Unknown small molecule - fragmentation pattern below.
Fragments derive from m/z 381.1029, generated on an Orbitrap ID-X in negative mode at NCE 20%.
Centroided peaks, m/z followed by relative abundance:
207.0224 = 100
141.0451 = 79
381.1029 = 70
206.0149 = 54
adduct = [M-H]-
formula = C19H18N4O3S
smiles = NC(=O)C1CCN(S(=O)(=O)c2cnn(-c3ccccc3)c2)c2ccccc21
